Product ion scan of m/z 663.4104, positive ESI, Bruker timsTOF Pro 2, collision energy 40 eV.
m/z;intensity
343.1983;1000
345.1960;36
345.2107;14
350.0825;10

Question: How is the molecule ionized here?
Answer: [2M+Na]+
Question: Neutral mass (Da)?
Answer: 320.2100
Question: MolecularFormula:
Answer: C18H28N2O3
Question: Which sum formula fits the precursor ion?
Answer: C36H56N4NaO6+
